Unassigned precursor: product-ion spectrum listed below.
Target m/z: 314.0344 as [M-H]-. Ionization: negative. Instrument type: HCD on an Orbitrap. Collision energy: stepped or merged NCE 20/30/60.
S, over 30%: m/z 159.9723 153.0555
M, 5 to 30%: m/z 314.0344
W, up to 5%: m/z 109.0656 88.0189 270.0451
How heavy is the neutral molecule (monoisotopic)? 315.0429
Chemical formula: C14H15Cl2NO3
Identity: (1R,2S)-VU0155041
Structure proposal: O=C(O)C1CCCCC1C(=O)Nc1cc(Cl)cc(Cl)c1
